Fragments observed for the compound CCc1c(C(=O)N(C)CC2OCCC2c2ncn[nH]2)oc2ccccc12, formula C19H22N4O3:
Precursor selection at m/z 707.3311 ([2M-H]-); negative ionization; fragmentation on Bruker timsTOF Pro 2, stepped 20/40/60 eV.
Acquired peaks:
                MZ Relative intensity                ion
           120.056                  4            C6H6N3-
           145.066                 12            C10H9O-
           202.087                  9         C12H12NO2-
           353.164                100        C19H21N4O3-
CCS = 255.8
